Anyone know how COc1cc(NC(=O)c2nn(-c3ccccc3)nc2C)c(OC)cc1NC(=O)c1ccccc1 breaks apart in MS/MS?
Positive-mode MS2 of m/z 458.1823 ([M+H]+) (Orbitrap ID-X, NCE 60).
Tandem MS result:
strong (>30%): 186.0661 [C10H8N3O+] 105.0333 [C7H5O+] 95.0489
medium (5-30%): 204.0767 117.0445 [C7H5N2+] 77.0384 [C6H5+]
weak (<5%): 103.0540 53.0385 51.0229
